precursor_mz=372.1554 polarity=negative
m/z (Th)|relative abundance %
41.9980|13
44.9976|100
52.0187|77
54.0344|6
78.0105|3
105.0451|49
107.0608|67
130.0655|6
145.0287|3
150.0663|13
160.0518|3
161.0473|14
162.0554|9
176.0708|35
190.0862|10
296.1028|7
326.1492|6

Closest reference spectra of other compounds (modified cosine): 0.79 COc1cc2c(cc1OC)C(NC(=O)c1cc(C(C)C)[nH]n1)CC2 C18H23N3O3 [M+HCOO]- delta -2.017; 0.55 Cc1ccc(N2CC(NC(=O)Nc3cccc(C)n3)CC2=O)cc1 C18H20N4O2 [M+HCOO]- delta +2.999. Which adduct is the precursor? [M+HCOO]-. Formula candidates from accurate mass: C12H22N7O2P (-0.2 ppm), C14H25F3NO2P (-0.9 ppm), C18H21N3O3 (-3.3 ppm), C11H26N3O6P (+3.9 ppm), C16H20F3N3O (+4.1 ppm); 18 CHNOPSFCl formulas within 5 ppm. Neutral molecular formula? C18H21N3O3. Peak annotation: 107.0608 C6H7N2-; 105.0451 C6H5N2-; 52.0187 C3H2N-. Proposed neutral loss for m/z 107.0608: C13H15NO5. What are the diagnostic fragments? 41.9980 = cyanate. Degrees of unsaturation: 10. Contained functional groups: amide, methoxy, benzene ring, pyrazole. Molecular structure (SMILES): COc1cc2c(cc1OC)C(NC(=O)c1n[nH]c3c1CCC3)CC2. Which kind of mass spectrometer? Orbitrap ID-X. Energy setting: 60% (normalized).
